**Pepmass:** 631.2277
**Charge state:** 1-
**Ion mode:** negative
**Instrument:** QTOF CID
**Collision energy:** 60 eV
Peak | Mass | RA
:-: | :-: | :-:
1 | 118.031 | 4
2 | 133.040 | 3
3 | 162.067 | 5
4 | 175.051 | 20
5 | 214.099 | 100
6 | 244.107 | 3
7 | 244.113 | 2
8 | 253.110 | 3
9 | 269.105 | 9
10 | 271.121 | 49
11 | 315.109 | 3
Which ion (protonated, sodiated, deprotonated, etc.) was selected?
[2M-H]-
neutral_monoisotopic_mass:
316.1172
Deduce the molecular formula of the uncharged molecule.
C15H16N4O4
What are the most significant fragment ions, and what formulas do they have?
271.121 C14H15N4O2-; 214.099 C12H12N3O-; 175.051 C9H7N2O2-
Structure, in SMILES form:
N(C(=O)c1cc(C)nn1C)c1ccc(C(=O)NCC(=O)O)cc1
